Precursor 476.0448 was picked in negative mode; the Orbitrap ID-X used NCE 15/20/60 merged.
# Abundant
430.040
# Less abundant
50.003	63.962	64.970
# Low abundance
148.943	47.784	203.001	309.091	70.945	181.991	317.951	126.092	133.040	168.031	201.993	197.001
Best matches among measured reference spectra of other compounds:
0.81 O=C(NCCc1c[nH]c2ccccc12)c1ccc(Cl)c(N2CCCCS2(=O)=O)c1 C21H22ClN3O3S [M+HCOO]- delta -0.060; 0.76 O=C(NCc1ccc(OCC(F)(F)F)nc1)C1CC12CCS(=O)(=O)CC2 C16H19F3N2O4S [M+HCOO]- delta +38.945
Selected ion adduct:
[M+HCOO]-
Which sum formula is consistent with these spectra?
C17H19Cl2N3O4S
Precursor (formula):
C18H20Cl2N3O6S-
Structure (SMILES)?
O=c1c(Cl)c(Cl)cnn1-c1ccc(S(=O)(=O)NC2CCC(CO)CC2)cc1
